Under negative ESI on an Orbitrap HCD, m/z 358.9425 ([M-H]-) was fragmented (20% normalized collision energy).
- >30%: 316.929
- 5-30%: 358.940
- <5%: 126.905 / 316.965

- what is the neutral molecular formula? C12H9IO5
- Functional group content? ester, phenol, benzene ring
- Compound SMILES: CC(=O)Oc1cc(O)c(I)c2oc(C)cc(=O)c12
